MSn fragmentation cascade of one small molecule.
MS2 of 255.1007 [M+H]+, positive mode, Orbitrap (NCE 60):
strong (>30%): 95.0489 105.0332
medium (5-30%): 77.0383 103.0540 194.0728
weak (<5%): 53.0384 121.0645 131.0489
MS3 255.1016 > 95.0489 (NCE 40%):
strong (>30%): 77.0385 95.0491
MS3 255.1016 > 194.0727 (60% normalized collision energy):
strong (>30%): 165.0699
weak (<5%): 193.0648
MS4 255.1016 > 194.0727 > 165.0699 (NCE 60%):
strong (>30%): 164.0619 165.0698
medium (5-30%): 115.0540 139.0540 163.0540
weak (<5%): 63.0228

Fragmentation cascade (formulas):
C16H15O3+ -(C2H5O2)-> C14H10O+ -(CHO)-> C13H9+
FORMULA: C16H14O3
CLASS: Benzophenones
SMILES: CC(C(=O)O)c1cccc(C(=O)c2ccccc2)c1
NAME: Dexketoprofen
